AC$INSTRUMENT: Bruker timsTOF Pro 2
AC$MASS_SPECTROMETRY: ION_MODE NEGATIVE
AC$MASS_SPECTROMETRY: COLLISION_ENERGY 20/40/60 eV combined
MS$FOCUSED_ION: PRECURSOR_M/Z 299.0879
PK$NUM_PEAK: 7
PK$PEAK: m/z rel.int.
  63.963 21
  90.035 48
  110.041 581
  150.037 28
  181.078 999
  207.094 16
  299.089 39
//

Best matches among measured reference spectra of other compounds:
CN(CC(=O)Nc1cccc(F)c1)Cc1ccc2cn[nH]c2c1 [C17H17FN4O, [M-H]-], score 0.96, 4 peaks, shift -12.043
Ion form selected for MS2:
[M-H]-
Possible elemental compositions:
C13H17FN2O3S (+2.6 ppm), C24H12 (+4.3 ppm), C14H18FO4P (+8.3 ppm); 47 CHNOPSFCl formulas within 10 ppm
What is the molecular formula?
C13H17FN2O3S
Degrees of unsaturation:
6
Annotated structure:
c1ccc(NC(=O)CN(C)C2CCS(=O)(=O)C2)cc1F
